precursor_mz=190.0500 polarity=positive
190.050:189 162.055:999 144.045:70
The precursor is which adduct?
[M+H]+
Formulas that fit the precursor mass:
C10H7NO3 (+0.7 ppm), C8H9F2NS (+1.8 ppm), C5H10F3NOS (-4.2 ppm)
Suggest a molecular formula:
C10H7NO3
Exercise: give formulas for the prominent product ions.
162.055 C9H8NO2+, 144.045 C9H6NO+
Can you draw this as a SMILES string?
c1ccc2c(=O)[nH]c(C(=O)O)cc2c1
Instrument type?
Orbitrap ID-X
Which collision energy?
NCE 30
